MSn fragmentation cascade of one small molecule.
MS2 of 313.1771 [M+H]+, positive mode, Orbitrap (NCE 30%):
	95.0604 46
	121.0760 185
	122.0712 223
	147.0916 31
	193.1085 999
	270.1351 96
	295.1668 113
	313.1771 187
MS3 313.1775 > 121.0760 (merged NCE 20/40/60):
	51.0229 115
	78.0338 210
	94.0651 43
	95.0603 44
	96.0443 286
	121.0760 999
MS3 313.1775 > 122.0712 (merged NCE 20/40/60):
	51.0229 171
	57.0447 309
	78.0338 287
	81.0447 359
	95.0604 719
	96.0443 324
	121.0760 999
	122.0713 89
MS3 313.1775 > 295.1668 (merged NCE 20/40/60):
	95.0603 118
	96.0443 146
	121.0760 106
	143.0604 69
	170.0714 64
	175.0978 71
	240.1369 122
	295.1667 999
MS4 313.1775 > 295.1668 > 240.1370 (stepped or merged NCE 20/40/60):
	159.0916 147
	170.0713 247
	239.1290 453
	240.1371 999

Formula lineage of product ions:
C16H21N6O+ -(C9H12N4O)-> C7H9N2+
C16H21N6O+ -(C10H13N3O)-> C6H8N3+
C16H21N6O+ -(H2O)-> C16H19N6+
What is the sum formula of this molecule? C16H20N6O. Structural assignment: C(=O)(c1cc(C)nc(NC)n1)N1CCN(c2ccccn2)CC1.
